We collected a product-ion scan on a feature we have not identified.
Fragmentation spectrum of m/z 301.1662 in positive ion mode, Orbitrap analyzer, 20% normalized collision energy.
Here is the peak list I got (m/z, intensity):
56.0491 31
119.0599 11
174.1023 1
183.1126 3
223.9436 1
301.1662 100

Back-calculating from [M+H]+, 301.1662 - 1.0073 yields a neutral mass of 300.1589 Da.
Of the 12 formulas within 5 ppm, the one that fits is C16H20N4O2 (+1.0 ppm, RDBE 9).
Taking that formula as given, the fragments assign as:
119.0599 C7H7N2+, loss of C9H14N2O2
56.0491 C3H6N+, loss of C13H15N3O2
Which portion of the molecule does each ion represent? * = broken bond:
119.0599 *n1cnc2ccccc21
56.0491 *C1CN(*)C1
Annotation: O=C(NC1CCOCC1)N1CC(n2cnc3ccccc32)C1, C16H20N4O2
